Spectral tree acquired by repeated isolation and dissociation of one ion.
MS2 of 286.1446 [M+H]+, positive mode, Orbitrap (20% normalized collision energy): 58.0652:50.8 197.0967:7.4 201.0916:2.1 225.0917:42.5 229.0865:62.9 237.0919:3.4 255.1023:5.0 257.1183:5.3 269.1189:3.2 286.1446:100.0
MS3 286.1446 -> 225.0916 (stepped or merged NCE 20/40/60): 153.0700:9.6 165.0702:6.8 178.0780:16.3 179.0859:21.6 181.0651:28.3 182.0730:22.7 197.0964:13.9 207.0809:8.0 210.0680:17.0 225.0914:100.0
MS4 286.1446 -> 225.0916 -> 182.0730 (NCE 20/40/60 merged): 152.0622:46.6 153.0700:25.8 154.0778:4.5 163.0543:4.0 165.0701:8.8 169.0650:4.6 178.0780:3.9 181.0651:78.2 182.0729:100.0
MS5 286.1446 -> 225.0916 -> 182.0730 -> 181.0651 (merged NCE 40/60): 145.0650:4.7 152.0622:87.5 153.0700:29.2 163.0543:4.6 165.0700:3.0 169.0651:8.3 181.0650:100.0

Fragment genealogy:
C17H20NO3+ -(C2H7NO)-> C15H13O2+ -(C2H3O)-> C13H10O+ -(H)-> C13H9O+
Question: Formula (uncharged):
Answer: C17H19NO3
Question: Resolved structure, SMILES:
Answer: COc1ccc2c3c1OC1CC(=O)C=CC31CCN(C)C2
Question: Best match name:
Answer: Galanthaminone
Question: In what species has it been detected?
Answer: Ungernia victoris, Leucojum aestivum, Galanthus elwesii, Ungernia sewerzowii and 1 more
